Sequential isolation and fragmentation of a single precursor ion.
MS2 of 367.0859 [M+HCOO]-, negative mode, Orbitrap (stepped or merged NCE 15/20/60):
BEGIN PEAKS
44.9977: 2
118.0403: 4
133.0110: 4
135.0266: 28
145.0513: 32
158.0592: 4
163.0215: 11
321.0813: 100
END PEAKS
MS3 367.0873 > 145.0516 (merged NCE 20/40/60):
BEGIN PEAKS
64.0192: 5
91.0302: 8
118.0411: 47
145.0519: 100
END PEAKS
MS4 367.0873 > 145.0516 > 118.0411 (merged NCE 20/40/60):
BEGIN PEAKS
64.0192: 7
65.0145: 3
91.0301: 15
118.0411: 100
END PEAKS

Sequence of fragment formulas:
C18H15N4O3S- -(C11H10O3S)-> C7H5N4- -(CHN)-> C6H4N3-
{"formula": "C17H14N4OS", "smiles": "c1coc(C(CNc2ncnc3ncccc23)c2ccsc2)c1"}
